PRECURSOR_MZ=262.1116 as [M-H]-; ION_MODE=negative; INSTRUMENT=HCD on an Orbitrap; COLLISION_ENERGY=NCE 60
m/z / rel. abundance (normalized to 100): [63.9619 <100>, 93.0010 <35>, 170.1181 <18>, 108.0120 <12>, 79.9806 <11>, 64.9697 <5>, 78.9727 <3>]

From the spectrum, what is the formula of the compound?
C11H21NO4S
Q: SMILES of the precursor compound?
CCS(=O)(=O)NC(CC1CCCCC1)C(=O)O
